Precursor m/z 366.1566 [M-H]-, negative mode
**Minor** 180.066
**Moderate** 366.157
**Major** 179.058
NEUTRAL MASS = 367.1644
FORMULA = C19H21N5O3
GROUPS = amide, benzene ring, imidazole, pyrimidine
SMILES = Cn1c(=O)c2c(ncn2CCC(=O)NC2CCc3ccccc32)n(C)c1=O
INSTRUMENT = Bruker timsTOF Pro 2
COLLISION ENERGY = 20 eV
CCS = 192.5
